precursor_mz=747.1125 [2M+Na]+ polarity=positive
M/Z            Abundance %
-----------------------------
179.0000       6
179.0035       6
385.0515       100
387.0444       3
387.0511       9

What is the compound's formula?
C14H14N6O2S2
Annotate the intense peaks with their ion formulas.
179.0000 C4H4N4NaOS+
Write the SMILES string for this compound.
O=C(CSCc1nc2sc3c(c2c(=O)[nH]1)CCC3)Nc1nnc[nH]1
Instrument:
Bruker timsTOF Pro 2
Which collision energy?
40 eV
CCS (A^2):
248.4
